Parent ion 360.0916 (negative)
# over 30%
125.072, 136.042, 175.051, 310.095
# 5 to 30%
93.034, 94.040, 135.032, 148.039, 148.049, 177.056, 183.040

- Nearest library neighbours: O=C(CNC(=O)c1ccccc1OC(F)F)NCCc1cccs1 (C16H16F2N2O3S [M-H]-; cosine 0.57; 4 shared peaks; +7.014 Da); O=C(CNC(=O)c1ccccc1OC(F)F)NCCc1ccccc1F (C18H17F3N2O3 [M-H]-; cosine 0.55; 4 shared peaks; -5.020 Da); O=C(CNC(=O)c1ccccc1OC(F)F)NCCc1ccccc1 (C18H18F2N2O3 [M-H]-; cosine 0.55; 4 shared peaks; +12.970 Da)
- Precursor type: [M-H]-
- Which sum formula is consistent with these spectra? C16H13F2N5O3
- Top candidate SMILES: NC(=O)c1ccc(OCc2nnnn2-c2ccc(OC(F)F)cc2)cc1
- Instrument: Bruker timsTOF Pro 2
- Which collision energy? stepped 20/40/60 eV
- CCS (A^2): 169.4
